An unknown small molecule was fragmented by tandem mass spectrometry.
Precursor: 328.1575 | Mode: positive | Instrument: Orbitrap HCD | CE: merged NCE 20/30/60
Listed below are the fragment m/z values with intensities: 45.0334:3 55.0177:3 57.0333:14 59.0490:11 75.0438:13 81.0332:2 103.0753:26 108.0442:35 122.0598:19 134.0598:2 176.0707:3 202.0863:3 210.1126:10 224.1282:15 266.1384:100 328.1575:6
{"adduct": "[M]+", "formula": "C16H26NO4S+", "smiles": "CCOCC(O)COc1ccc(NC(=O)CC[S+](C)C)cc1", "name": "Suplatast"}
